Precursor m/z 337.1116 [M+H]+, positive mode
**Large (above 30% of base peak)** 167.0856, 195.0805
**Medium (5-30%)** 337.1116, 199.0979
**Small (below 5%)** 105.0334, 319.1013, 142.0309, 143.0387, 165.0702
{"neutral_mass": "336.1045", "formula": "C18H16N4OS", "diagnostic_ions": "105.0334 = benzoyl", "smiles": "c1(N)cc(N)nc(SC(C(=O)c2ccccc2)c2ccccc2)n1", "instrument": "Orbitrap ID-X", "collision_energy": "NCE 30"}
